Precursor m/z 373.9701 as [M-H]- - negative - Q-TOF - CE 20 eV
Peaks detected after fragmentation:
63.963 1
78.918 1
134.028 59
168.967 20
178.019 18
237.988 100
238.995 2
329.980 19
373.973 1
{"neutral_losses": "CO2 (carbon dioxide) to 329.980", "formula": "C13H14BrNO5S", "smiles": "O=C(O)C1CS(=O)(=O)CCN1C(=O)Cc1ccc(Br)cc1", "name": "4-[2-(4-bromophenyl)acetyl]-1,1-dioxo-1lambda6-thiomorpholine-3-carboxylic acid"}
